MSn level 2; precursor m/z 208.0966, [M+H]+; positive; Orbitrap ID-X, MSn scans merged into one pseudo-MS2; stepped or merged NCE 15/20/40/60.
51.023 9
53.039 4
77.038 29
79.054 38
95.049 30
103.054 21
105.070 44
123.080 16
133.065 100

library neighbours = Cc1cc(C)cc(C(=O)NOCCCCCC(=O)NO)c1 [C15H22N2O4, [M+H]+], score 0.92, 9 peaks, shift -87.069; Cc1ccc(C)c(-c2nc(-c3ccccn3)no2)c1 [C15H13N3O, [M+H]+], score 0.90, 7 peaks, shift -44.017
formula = C11H13NO3
smiles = Cc1ccc(C(=O)NCC(=O)O)cc1C
name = 3,4-Dimethylhippuric acid
